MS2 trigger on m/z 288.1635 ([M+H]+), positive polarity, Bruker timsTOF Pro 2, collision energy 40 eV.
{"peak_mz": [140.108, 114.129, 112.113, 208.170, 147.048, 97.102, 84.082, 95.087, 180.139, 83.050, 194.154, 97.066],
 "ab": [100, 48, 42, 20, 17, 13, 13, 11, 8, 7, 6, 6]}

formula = C14H25NO3S
precursor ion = C14H26NO3S+
groups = amide, sulfone, long alkyl chain
smiles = CS(=O)(=O)CC1(CC(=O)N2CCCCCCC2)CC1
